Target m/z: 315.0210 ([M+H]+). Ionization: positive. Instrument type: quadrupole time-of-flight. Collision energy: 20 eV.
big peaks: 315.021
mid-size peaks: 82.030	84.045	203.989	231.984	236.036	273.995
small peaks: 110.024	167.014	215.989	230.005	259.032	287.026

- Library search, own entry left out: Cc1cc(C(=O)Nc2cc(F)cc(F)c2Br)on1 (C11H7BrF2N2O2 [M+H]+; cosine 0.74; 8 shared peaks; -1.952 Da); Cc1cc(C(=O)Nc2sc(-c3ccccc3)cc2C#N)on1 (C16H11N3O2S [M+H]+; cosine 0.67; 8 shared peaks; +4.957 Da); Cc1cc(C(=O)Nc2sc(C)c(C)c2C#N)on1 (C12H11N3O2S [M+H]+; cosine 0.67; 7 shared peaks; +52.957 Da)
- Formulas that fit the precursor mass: C10H16ClO5PS (-2.3 ppm), C12H11ClN2O4S (+2.9 ppm), C9H11FO9S (+9.4 ppm), C9H12ClF5O2S (-9.4 ppm); 95 CHNOPSFCl formulas within 10 ppm
- what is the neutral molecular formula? C12H11ClN2O4S
- Which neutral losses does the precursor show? CO (carbon monoxide) to 287.026
- Write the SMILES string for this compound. Cc1cc(C(=O)Nc2ccc(Cl)c(S(C)(=O)=O)c2)on1
